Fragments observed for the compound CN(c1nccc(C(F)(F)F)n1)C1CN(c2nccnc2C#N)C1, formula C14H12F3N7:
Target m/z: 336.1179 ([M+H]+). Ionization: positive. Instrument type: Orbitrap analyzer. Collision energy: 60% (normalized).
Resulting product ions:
MAJOR (>30%): 159.0660 [C8H7N4+]	202.0583 [C8H7F3N3+] | MODERATE (5-30%): 132.0551 [C7H6N3+]	216.0741 [C9H9F3N3+]	190.0582 [C7H7F3N3+]	133.0503 [C6H5N4+]	97.0391	150.0656	105.0443 [C6H5N2+]	214.0583 [C9H7F3N3+]	123.0235 | MINOR (<5%): 98.0960	119.0473	94.0394 [C4H4N3+]	178.0585 [C6H7F3N3+]	163.0472	80.0491	215.0668
